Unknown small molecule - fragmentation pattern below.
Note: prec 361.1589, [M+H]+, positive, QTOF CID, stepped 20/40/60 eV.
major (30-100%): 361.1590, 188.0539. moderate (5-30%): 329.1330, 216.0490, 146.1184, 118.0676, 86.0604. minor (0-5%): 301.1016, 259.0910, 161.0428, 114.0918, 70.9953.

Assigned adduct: [M+H]+. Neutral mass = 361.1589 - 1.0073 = 360.1516 Da.
For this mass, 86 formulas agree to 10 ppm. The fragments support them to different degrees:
C10H26FN6O3PS +2.1 ppm, 90%
C13H23F3N2O6 +2.2 ppm, 88%
C19H24N2O3S +2.4 ppm, 90%
C11H20N8O6 +2.9 ppm, 88%
C15H23F2N4O2P -2.9 ppm, 79%
Coverage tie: C19H24N2O3S and C10H26FN6O3PS. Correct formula C19H24N2O3S, mass error +2.4 ppm, RDBE 9.
Given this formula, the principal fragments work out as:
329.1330 C18H21N2O2S+, loss of methanol (CH4O)
216.0490 C12H10NOS+, loss of C7H15NO2
188.0539 C11H10NS+, loss of C8H15NO3
146.1184 C7H16NO2+, loss of C12H9NOS
114.0918 C6H12NO+, loss of C13H13NO2S
86.0604 C4H8NO+, loss of C15H17NO2S
Assign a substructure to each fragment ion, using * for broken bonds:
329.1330 *CCC1COCCN1C(=O)Cc1csc(-c2ccc(C)cc2)n1
216.0490 *C(=O)Cc1csc(-c2ccc(C)cc2)n1
188.0539 *Cc1csc(-c2ccc(C)cc2)n1
146.1184 *N1CCOCC1CCOC
Confirmed: COCCC1COCCN1C(=O)Cc1csc(-c2ccc(C)cc2)n1 (C19H24N2O3S).
